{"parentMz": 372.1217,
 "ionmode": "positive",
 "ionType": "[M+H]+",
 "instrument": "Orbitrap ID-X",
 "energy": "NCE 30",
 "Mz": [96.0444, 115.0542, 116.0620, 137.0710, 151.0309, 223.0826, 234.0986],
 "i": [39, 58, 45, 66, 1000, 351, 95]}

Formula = C18H18ClN5O2
Precursor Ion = C18H19ClN5O2+
Fragments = 234.0986 C10H12N5O2+, 151.0309 C9H8Cl+, 116.0620 C9H8+, 115.0542 C9H7+, 96.0444 C5H6NO+
Groups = amide; benzene ring; aryl chloride
Smiles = Cc1cc(Cn2nnc(C(=O)N3CCC3c3ccc(Cl)cc3)c2C)on1
